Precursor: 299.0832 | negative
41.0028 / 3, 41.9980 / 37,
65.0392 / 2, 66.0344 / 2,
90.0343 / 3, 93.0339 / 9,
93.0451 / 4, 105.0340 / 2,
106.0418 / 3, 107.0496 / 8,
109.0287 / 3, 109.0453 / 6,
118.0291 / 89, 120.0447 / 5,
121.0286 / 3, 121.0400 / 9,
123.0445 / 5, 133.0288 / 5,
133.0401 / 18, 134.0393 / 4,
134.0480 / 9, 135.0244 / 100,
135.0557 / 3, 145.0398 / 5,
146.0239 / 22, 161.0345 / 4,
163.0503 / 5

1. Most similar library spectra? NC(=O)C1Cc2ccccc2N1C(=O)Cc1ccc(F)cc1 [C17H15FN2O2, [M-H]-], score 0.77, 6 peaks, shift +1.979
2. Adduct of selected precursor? [M-H]-
3. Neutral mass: 300.0910
4. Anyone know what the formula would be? C16H13FN2O3
5. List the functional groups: amide, benzene ring, aryl fluoride
6. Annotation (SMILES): O=C(Cc1ccc(F)cc1)NN=Cc1ccc2c(c1)OCO2
7. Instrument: Orbitrap ID-X
8. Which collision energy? NCE 60%
